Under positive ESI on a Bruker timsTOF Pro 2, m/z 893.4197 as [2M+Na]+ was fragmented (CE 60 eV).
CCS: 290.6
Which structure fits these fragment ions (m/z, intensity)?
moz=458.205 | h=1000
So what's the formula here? C25H29N3O4
The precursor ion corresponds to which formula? C50H58N6NaO8+
